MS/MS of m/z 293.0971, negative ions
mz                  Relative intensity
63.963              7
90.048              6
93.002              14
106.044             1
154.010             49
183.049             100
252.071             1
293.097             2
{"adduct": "[M-H]-", "candidate_formulas": "C14H18N2O3S (+1.9 ppm), C15H19O4P (+7.8 ppm), C6H17ClF2N6O3 (+8.5 ppm); 37 CHNOPSFCl formulas within 10 ppm", "formula": "C14H18N2O3S", "fragments": "183.049 C9H11O2S-, 154.010 C7H6O2S-, 93.002 C2H5O2S-, 90.048 C7H6-, 63.963 O2S-", "smiles": "CCS(=O)(=O)c1cccc(CC(=O)NC(C)CC#N)c1", "instrument": "Bruker timsTOF Pro 2", "collision_energy": "20/40/60 eV combined", "ccs": "168.4"}
